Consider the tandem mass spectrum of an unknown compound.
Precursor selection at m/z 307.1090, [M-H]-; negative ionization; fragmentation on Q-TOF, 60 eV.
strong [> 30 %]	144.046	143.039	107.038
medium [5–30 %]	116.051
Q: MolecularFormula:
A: C18H16N2O3
Q: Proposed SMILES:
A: CCOc1ccc(NC(=O)c2c[nH]c(=O)c3ccccc23)cc1
Q: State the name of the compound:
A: N-(4-ethoxyphenyl)-1-oxo-1,2-dihydroisoquinoline-4-carboxamide
